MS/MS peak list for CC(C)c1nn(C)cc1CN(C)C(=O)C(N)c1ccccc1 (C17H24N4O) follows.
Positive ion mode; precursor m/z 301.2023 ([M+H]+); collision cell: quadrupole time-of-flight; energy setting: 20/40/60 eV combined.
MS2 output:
Ion m/z: 78.0464; 97.0759; 106.0659; 109.0758; 121.0654; 121.0779; 137.1082; 142.1233
Abundance: 0.03; 0.07; 0.04; 0.15; 0.20; 0.03; 1.00; 0.32
assignment: C6H6+; C5H9N2+; C7H8N+; C6H9N2+; C8H9O+; C7H9N2+; C8H13N2+; -
CCS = 175.2
